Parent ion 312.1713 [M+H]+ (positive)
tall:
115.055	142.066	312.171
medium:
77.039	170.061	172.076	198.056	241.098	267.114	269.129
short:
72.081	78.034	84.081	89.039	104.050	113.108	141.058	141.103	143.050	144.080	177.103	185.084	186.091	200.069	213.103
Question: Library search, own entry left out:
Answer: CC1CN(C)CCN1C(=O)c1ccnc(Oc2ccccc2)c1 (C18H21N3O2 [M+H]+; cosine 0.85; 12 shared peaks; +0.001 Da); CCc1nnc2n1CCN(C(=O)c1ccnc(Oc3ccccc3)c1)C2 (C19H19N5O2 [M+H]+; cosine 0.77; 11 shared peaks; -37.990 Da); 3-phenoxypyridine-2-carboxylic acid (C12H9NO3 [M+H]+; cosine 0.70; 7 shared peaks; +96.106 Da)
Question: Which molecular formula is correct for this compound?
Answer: C18H21N3O2
Question: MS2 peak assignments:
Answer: 269.129 C16H17N2O2+, 198.056 C12H8NO2+, 172.076 C11H10NO+, 142.066 C10H8N+, 77.039 C6H5+
Question: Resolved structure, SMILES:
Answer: c1cnc(Oc2ccccc2)cc1C(=O)N1CCN(CC)CC1
Question: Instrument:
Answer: Bruker timsTOF Pro 2
Question: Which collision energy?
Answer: 20/40/60 eV combined
Question: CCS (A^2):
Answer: 188.2
